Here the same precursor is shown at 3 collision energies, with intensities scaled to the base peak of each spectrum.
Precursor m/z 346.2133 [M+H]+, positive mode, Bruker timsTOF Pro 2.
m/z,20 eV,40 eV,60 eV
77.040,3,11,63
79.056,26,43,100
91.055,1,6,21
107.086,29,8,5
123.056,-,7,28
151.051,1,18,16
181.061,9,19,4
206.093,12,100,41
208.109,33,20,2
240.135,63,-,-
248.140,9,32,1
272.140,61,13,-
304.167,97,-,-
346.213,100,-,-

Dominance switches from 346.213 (C19H28N3O3+) to 79.056 (C6H7+) across the collision energy range.
fragments	304.167 C16H22N3O3+, 272.140 C15H18N3O2+, 248.140 C13H18N3O2+, 240.135 C11H18N3O3+, 208.109 C10H14N3O2+, 206.093 C10H12N3O2+, 181.061 C8H9N2O3+, 151.051 C7H7N2O2+
formula	C19H27N3O3
smiles	COCCn1nc(C(=O)N(CC2CC3C=CC2C3)C(C)C)ccc1=O
